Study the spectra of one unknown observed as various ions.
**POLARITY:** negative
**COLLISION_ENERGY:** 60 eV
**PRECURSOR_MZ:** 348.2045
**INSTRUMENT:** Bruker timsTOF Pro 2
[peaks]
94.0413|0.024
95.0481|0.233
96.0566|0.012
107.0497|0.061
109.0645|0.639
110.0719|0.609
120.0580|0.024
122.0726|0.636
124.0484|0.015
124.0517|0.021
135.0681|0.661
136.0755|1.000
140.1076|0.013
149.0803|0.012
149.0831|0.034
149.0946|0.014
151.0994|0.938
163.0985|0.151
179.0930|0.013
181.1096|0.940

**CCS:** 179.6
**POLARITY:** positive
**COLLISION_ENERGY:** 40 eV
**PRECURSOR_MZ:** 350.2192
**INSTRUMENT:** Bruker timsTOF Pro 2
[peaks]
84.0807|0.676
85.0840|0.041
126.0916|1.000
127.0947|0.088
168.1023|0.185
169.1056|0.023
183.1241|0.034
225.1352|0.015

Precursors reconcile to 349.2118 from 348.2045 as [M-H]-, 349.2119 from 350.2192 as [M+H]+.
Formula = C17H27N5O3
Fragments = from the [M+H]+ precursor, 183.1241 C8H15N4O+, 168.1023 C9H14NO2+, 126.0916 C7H12NO+, 84.0807 C5H10N+
Smiles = CCc1n[nH]c(C2CN(C(=O)CC3CCCCN3C(C)=O)CCO2)n1
